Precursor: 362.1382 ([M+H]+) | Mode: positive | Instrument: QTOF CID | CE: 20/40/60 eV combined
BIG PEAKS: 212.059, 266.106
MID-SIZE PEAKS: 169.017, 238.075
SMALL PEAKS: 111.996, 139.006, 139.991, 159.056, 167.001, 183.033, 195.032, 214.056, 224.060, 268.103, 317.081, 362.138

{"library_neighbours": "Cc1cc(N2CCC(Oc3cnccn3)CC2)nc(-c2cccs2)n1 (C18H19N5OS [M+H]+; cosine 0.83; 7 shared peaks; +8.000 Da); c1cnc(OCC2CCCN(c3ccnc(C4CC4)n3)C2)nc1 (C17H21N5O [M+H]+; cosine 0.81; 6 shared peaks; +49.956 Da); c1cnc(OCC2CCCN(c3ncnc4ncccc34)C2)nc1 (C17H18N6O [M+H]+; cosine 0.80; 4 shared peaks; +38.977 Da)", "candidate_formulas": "C12H17F2N7O4 (-0.2 ppm), C17H20ClN5O2 (+1.0 ppm), C9H21ClFN7O5 (+9.0 ppm); 83 CHNOPSFCl formulas within 10 ppm", "formula": "C17H20ClN5O2", "smiles": "CN(C)C(=O)c1cnc(N2CCC(Oc3cnccn3)CC2)c(Cl)c1"}
